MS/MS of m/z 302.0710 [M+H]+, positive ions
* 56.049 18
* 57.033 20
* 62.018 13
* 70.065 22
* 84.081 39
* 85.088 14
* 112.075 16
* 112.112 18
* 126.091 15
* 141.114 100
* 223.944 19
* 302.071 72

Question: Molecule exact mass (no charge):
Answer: 301.0636
Question: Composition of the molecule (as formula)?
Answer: C14H17Cl2NO2
Question: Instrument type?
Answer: Orbitrap ID-X, MSn scans merged into one pseudo-MS2
Question: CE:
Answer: stepped or merged NCE 20/30/40/60
